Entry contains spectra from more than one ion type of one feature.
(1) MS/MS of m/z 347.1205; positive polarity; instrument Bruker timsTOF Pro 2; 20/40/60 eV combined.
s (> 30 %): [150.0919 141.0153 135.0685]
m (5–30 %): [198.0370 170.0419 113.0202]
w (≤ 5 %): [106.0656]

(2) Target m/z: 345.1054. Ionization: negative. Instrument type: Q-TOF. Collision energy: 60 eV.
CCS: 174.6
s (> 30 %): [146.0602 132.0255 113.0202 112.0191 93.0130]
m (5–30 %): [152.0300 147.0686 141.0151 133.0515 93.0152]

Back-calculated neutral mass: 346.1132 from 347.1205 as [M+H]+; 346.1127 from 345.1054 as [M-H]-.
1. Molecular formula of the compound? C18H16F2N2O3
2. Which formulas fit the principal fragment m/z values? from the [M-H]- precursor, 146.0602 C9H8NO-, 132.0255 C8H3FN-, 113.0202 C6H3F2-, 112.0191 C8H2N-, 93.0130 C6H2F-
3. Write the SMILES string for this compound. CN(C(=O)CNC(=O)c1ccc(F)c(F)c1)c1ccc2c(c1)CCO2
